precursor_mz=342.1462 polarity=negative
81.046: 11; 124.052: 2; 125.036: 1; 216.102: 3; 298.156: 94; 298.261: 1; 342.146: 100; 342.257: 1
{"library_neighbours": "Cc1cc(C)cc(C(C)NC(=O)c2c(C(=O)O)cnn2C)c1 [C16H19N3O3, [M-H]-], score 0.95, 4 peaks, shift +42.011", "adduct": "[M-H]-", "neutral_mass": "343.1532", "candidate_formulas": "C18H21N3O4 (+0.8 ppm), C11H18F5N7 (-2.6 ppm), C13H27FNO6P (-7.4 ppm), C13H27F2N3OS2 (-8.4 ppm); 52 CHNOPSFCl formulas within 10 ppm", "formula": "C18H21N3O4", "fragments": "298.156 C17H20N3O2-, 81.046 C4H5N2-", "smiles": "Cn1ncc(C(=O)O)c1C(=O)NCC1(c2ccccc2)CCCCO1", "instrument": "Bruker timsTOF Pro 2", "collision_energy": "20 eV", "ccs": "182.0"}
